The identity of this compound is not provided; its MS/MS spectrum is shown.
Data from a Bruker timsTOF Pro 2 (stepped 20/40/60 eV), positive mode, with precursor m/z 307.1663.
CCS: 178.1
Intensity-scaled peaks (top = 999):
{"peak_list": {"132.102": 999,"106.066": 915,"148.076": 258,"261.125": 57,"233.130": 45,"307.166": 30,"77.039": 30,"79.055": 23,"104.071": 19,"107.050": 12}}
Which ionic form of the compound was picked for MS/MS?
[M+H]+
Write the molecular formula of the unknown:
C16H22N2O4
2D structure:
CCOC(=O)CN(CC)C(=O)Cc1ccc(NC(C)=O)cc1
Identity:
ethyl 2-[2-(4-acetamidophenyl)-N-ethylacetamido]acetate
